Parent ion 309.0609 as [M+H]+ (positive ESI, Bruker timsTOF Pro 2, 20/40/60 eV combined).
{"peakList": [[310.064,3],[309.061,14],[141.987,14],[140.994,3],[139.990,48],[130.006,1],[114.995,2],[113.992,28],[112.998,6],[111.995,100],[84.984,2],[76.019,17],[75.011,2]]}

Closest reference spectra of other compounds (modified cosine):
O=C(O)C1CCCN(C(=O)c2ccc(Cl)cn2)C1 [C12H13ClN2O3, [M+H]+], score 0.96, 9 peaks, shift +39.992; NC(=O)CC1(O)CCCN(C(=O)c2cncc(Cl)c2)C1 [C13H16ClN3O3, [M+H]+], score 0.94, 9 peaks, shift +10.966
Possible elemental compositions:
C16H9FN4S (+1.4 ppm), C12H14F2O5S (+2.0 ppm), C15H11ClF2N2O (+2.7 ppm), C10H17ClF3O3P (-6.4 ppm), C10H13F5O3S (+10.0 ppm); 74 CHNOPSFCl formulas within 10 ppm
Determine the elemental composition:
C15H11ClF2N2O
Functional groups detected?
amide; benzene ring; pyridine; aryl fluoride; aryl chloride
What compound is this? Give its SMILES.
O=C(c1ccc(Cl)cn1)N1CCCc2c(F)cc(F)cc21
